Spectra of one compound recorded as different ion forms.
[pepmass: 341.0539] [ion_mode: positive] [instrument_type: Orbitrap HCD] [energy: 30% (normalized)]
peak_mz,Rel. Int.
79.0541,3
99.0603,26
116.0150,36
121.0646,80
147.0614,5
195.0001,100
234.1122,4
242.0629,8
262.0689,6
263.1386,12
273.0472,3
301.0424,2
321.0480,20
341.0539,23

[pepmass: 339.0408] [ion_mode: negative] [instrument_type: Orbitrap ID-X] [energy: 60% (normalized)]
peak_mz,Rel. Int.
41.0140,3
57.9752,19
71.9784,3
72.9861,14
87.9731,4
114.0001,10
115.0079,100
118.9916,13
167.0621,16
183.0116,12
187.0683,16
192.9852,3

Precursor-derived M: 340.0466 from 341.0539 as [M+H]+; 340.0481 from 339.0408 as [M-H]-.
FORMULA	C10H14F2N4O3S2
FRAGMENTS	from the [M-H]- precursor, 192.9852 C3H5N4O2S2-; 115.0079 C2H3N4S-; 57.9752 CNS-
SMILES	CS(=O)(=O)Nc1nnc(NC(=O)C2CCCC(F)(F)C2)s1
